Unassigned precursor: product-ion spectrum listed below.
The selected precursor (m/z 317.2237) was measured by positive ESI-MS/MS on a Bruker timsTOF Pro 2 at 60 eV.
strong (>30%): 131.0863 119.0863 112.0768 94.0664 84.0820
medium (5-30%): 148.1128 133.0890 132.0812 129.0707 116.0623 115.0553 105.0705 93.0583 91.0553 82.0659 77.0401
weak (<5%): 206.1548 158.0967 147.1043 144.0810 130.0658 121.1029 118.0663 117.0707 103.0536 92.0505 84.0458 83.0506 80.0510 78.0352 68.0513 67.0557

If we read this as [M+H]+, the neutral should be 317.2237 - 1.0073 = 316.2164 Da.
13 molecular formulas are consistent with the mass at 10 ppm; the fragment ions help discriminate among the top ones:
C16H29FN2O3 +0.6 ppm, 58%
C12H28N8S +2.1 ppm, 70%
C19H28N2O2 +4.3 ppm, 100%
C14H26F2N6 -7.2 ppm, 73%
C12H25FN8O +9.1 ppm, 85%
Result: C19H28N2O2 explains the most MS/MS signal at +4.3 ppm, RDBE 7.
Breaking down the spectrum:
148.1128 C10H14N+, loss of C9H15NO2
133.0890 C9H11N+, loss of C10H18NO2
131.0863 C10H11+, loss of C9H18N2O2
119.0863 C9H11+, loss of C10H18N2O2
112.0768 C6H10NO+, loss of C13H19NO
94.0664 C6H8N+, loss of C13H21NO2
91.0553 C7H7+, loss of C12H22N2O2; benzyl/tropylium
84.0820 C5H10N+, loss of C14H19NO2; tetrahydropyridinium (piperidine type)
77.0401 C6H5+, loss of C13H24N2O2; phenyl
For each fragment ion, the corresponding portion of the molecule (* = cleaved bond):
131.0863 *CC(*)c1cc(C)ccc1C
119.0863 *C(*)c1cc(C)ccc1C
112.0768 *C(=O)C1CCNCC1
84.0820 *C1CCNCC1
The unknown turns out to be 2-(2,5-dimethylphenyl)-5-methyl-4-(piperidine-4-carbonyl)morpholine; its formula is C19H28N2O2 and its SMILES is c1(C2CN(C(=O)C3CCNCC3)C(C)CO2)cc(C)ccc1C.
